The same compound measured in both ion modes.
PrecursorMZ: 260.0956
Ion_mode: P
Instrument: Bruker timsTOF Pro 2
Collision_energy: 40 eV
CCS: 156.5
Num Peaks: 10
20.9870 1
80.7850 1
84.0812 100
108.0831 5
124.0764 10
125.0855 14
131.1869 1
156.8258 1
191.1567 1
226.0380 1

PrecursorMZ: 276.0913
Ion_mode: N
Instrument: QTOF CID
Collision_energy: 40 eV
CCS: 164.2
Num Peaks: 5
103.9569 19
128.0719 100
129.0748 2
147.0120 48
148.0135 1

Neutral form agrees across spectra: 277.0989 from 260.0956 as [M+H-H2O]+; 277.0986 from 276.0913 as [M-H]-.
formula	C11H19NO5S
fragments	from the [M+H-H2O]+ precursor, 124.0764 C7H10NO+, 84.0812 C5H10N+
smiles	CC(C)S(=O)(=O)CC(=O)NC1(C(=O)O)CCCC1
name	1-[2-(propane-2-sulfonyl)acetamido]cyclopentane-1-carboxylic acid
